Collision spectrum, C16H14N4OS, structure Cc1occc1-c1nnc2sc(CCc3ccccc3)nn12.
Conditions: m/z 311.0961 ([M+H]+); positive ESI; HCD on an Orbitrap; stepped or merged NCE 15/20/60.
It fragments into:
79.054 = 0.12;
91.054 = 0.20;
95.049 = 0.05;
103.054 = 0.11;
105.070 = 0.26;
108.044 = 0.29;
115.054 = 0.11;
128.049 = 0.03;
130.065 = 0.04;
180.023 = 0.04;
311.096 = 1.00
